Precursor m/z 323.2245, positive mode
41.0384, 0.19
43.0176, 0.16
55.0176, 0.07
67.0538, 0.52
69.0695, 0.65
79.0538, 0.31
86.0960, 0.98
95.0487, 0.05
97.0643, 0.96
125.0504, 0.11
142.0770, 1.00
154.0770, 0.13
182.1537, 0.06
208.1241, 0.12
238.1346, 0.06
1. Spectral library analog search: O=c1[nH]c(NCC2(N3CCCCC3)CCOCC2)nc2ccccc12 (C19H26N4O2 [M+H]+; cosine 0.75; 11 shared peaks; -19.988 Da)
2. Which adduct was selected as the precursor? [M+H]+
3. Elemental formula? C17H27FN4O
4. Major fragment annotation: 142.0770 C6H9FN3+, 97.0643 C6H9O+, 86.0960 C5H12N+, 69.0695 C5H9+, 67.0538 C5H7+
5. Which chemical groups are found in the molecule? tertiary amine; piperidine; pyrimidine; aryl fluoride
6. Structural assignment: Cc1nc(C)c(F)c(NCC2(N3CCCCC3)CCOCC2)n1
7. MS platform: Orbitrap ID-X
8. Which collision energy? 60% (normalized)
